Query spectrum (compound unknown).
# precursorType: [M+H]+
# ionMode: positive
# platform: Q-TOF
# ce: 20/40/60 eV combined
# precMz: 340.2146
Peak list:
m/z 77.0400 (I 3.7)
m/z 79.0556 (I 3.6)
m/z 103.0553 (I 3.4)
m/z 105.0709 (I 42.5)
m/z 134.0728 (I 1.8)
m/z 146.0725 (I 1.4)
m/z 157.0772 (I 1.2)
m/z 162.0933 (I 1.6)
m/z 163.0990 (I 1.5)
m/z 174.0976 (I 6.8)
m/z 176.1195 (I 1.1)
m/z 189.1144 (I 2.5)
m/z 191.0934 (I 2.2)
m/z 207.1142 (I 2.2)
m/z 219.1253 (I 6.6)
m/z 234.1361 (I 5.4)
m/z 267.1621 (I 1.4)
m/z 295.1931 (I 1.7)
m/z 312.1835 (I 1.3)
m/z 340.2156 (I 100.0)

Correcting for [M+H]+, the parent compound comes out at 340.2146 - 1.0073 = 339.2073 Da.
21 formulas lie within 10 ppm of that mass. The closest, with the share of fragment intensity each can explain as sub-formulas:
C17H30N3O2P -0.7 ppm, 91%
C19H25N5O +4.2 ppm, 93%
C16H29N5OS -5.8 ppm, 94%
Tied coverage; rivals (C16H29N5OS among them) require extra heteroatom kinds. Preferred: C19H25N5O, +4.2 ppm, RDBE 10.
Main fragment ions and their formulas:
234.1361 C11H16N5O+, loss of C8H10
219.1253 C11H15N4O+, loss of C8H11N
105.0709 C8H9+, loss of C11H17N5O
103.0553 C8H7+, loss of C11H19N5O
79.0556 C6H7+, loss of C13H19N5O
77.0400 C6H5+, loss of C13H21N5O; phenyl
These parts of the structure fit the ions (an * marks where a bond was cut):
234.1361 *NC1CCN(c2nc(C(N)=O)nc(C)c2C)C1
219.1253 *C1CCN(c2nc(C(N)=O)nc(C)c2C)C1
105.0709 *Cc1cccc(C)c1
103.0553 *Cc1cccc(C)c1
Everything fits c1ccc(C)cc1CNC1CCN(c2nc(C(N)=O)nc(C)c2C)C1, a C19H25N5O molecule.
